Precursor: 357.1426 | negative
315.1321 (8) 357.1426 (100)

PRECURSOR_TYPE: [M-H]-. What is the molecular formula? C17H21F3N2O3. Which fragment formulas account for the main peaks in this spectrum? 315.1321 C15H18F3N2O2-. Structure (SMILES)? CC(=O)Nc1cc(C(=O)NC2CCC(CO)CC2)cc(C(F)(F)F)c1. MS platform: Orbitrap ID-X. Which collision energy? NCE 20%.
